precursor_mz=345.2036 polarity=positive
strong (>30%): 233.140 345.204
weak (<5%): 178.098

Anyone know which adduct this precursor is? [M+H]+. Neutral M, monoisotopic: 344.1961. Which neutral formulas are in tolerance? C9H26ClFN10O (-0.1 ppm), C17H24N6O2 (+0.7 ppm), C13H29FN2O7 (+1.3 ppm), C15H29N4O3P (-4.1 ppm), C12H24F4N6O (+4.5 ppm); 17 CHNOPSFCl formulas within 5 ppm. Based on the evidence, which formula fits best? C17H24N6O2. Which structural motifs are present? tertiary amine; piperazine; pyrimidine. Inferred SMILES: CC(C)c1noc(CN2CCN(c3nc(C4CC4)cc(=O)[nH]3)CC2)n1. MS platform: Orbitrap ID-X. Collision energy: NCE 20%.
